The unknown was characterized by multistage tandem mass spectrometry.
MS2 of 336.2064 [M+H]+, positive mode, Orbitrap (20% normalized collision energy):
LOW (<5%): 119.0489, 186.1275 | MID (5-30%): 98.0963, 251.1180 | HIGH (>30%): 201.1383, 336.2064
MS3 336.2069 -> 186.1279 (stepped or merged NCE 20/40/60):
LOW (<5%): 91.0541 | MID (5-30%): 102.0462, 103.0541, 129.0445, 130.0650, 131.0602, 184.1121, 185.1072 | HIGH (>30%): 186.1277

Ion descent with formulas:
C21H26N3O+ -(C8H10N2O)-> C13H16N+
1. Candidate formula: C21H25N3O
2. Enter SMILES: CC(=NNC(=O)c1ccccc1C)c1ccc(N2CCCCC2)cc1
